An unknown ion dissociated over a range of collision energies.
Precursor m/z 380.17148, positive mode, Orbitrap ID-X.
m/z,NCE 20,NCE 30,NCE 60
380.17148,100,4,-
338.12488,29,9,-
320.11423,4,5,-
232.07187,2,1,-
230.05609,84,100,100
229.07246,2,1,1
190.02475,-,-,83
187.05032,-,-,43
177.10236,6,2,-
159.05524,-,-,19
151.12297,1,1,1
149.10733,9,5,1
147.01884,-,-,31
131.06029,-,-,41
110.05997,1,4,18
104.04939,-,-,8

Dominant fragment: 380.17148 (C20H22N5O3+) at low energy, 230.05609 (C11H8N3O3+) at high energy.
1. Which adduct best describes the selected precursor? [M+H]+
2. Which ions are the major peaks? 338.12488 C17H16N5O3+; 230.05609 C11H8N3O3+; 190.02475 C8H4N3O3+; 187.05032 C10H7N2O2+; 159.05524 C9H7N2O+; 147.01884 C7H3N2O2+; 131.06029 C8H7N2+
3. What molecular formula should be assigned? C20H21N5O3
4. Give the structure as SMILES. CC(C)N(Cc1ccccn1)C(=O)c1cnc2c(c1)c(=O)[nH]c(=O)n2C1CC1
